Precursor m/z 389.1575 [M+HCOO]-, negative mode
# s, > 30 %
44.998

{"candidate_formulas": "C16H20N6O3 (-1.1 ppm), C12H24F3N4O2P (+1.2 ppm), C16H25F5S (-1.2 ppm), C15H28Cl2F2N2 (-1.3 ppm), C21H25FOS (-5.0 ppm); 31 CHNOPSFCl formulas within 5 ppm", "formula": "C16H20N6O3", "name": "N-ethyl-4-[2-(4-oxo-3,4-dihydro-1,2,3-benzotriazin-3-yl)acetyl]piperazine-1-carboxamide", "smiles": "C(=O)(NCC)N1CCN(C(=O)Cn2nnc3ccccc3c2=O)CC1", "instrument": "Orbitrap ID-X", "collision_energy": "NCE 15"}
